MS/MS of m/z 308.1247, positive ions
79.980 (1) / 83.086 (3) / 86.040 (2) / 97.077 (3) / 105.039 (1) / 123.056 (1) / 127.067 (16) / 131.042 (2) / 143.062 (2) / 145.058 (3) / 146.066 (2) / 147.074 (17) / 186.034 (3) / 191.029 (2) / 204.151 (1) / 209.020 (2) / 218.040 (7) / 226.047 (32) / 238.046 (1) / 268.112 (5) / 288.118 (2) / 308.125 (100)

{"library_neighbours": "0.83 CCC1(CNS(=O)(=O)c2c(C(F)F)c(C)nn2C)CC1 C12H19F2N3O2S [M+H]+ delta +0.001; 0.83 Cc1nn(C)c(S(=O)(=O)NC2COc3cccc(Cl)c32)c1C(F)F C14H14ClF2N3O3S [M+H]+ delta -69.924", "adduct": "[M+H]+", "candidate_formulas": "C20H15F2N (+0.5 ppm), C13H23FNO2PS (+1.0 ppm), C12H19F2N3O2S (+2.7 ppm), C14H17F4NO2 (-6.9 ppm); 36 CHNOPSFCl formulas within 10 ppm", "formula": "C12H19F2N3O2S", "fragments": "226.047 C6H10F2N3O2S+; 218.040 C7H9FN3O2S+; 147.074 C6H9F2N2+", "smiles": "Cc1nn(C)c(S(=O)(=O)N2CCCC2(C)C)c1C(F)F", "instrument": "Bruker timsTOF Pro 2", "collision_energy": "20/40/60 eV combined", "ccs": "161.2"}
